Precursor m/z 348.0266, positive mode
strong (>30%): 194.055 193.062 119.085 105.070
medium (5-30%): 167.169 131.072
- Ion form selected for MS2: [M+H]+
- Identify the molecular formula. C13H18BrNO3S
- What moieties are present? methoxy, sulfonamide, benzene ring, aryl bromide
- Top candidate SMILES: COc1ccc(Br)c(S(=O)(=O)NCC2(C)CCC2)c1
- Instrument: Bruker timsTOF Pro 2
- Which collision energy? 40 eV
- Collision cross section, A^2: 184.7
